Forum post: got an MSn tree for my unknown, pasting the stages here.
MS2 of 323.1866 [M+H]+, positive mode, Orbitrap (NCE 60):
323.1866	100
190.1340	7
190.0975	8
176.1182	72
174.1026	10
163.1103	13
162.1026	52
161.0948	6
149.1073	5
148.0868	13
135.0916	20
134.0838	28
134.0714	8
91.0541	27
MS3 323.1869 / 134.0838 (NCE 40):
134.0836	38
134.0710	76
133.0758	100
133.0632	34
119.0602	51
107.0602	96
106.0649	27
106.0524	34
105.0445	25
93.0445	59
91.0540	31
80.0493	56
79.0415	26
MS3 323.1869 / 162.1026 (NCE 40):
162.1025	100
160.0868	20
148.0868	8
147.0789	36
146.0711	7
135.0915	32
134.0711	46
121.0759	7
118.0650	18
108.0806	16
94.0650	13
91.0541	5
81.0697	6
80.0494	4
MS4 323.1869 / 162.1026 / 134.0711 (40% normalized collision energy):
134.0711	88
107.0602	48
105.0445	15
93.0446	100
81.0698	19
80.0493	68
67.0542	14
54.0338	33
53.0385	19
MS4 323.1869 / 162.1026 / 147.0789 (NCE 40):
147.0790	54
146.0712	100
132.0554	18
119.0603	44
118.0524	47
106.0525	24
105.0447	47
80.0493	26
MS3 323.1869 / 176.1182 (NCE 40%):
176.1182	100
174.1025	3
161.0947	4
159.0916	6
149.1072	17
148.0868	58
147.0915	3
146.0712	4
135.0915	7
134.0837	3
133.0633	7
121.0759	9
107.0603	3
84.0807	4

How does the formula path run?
C19H23N4O+, minus C11H13N2O gives C8H10N2+
C19H23N4O+, minus C10H11NO gives C9H12N3+, minus C2H4 gives C7H8N3+
C19H23N4O+, minus C10H11NO gives C9H12N3+, minus CH3 gives C8H9N3+
C19H23N4O+, minus C9H9NO gives C10H14N3+
Molecular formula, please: C19H22N4O. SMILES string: O=C1CN(c2ncnc3c2CCCC3)CCN1Cc1ccccc1. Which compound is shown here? 1-Benzyl-4-(5,6,7,8-tetrahydroquinazolin-4-yl)piperazin-2-one.
